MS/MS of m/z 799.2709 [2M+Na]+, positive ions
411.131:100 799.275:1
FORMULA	C18H20F4N2O3
PRECURSOR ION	C36H40F8N4NaO6+
INSTRUMENT	Bruker timsTOF Pro 2
COLLISION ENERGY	20 eV
CCS	260.8
